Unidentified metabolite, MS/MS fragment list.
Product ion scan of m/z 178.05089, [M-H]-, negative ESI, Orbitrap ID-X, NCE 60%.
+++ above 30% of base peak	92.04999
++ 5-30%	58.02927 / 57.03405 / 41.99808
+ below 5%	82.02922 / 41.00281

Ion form [M-H]-; neutral M computed as 178.05089 + 1.0073 = 179.0582.
Mass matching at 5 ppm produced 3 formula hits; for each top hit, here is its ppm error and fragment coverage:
C9H9NO3 -0.4 ppm, 100%
C7H11F2NS +0.8 ppm, 78%
C4H10ClN5O +4.3 ppm, 22%
Discriminating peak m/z 58.02927: C9H9NO3 explains as C2H4NO-; C7H11F2NS has no candidate.
Preferred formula C9H9NO3 -- -0.4 ppm, RDBE 6, strongest fragment support.
Major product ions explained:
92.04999 C6H6N-, loss of C3H2O3
58.02927 C2H4NO-, loss of C7H4O2
41.99808 CNO-, loss of C8H8O2; cyanate
41.00281 C2HO-, loss of C7H7NO2
Q: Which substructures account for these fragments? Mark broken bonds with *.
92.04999 *Nc1ccc(*)cc1
58.02927 *NC(C)=O
The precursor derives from 4-Acetamidobenzoic acid (C9H9NO3), SMILES CC(=O)Nc1ccc(C(=O)O)cc1.
Which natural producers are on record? Baeospora myosura
